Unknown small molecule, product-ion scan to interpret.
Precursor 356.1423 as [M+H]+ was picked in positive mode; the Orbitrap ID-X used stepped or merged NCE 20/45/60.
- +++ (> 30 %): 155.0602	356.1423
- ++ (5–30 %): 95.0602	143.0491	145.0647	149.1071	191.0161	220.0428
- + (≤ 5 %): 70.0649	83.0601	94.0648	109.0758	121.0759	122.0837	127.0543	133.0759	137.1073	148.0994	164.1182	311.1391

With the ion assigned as [M+H]+, the free molecule has mass 356.1423 - 1.0073 = 355.1350.
The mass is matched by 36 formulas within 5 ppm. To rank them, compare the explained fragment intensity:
C11H17N9O5 -0.7 ppm, 97%
C19H21N3O2S -1.2 ppm, 97%
C16H22FN3O3S -4.4 ppm, 97%
C16H19F2N3O4 +1.9 ppm, 90%
C12H18FN9OS +3.1 ppm, 90%
Spectrum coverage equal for C19H21N3O2S and C11H17N9O5. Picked C19H21N3O2S, -1.2 ppm, RDBE 11.
Consistent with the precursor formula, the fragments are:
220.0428 C11H10NO2S+, loss of C8H12N2
191.0161 C10H7O2S+, loss of C9H15N3
149.1071 C9H13N2+, loss of C10H9NO2S
121.0759 C7H9N2+, loss of C12H13NO2S
109.0758 C6H9N2+, loss of C13H13NO2S
95.0602 C5H7N2+, loss of C14H15NO2S
70.0649 C4H8N+, loss of C15H14N2O2S
Match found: C19H21N3O2S / Cn1cc(C2CCCN(S(=O)(=O)c3cccc4ccccc34)C2)cn1
